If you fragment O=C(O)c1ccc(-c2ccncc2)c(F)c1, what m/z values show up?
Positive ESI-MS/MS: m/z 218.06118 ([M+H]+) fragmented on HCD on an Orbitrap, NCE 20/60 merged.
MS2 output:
STRONG, >30%: m/z 218.06109 [C12H9FNO2+]
MEDIUM, 5-30%: m/z 174.07136 [C11H9FN+],172.05571 [C11H7FN+],145.06460,127.05396
WEAK, <5%: m/z 146.05245,154.06492 [C11H8N+]
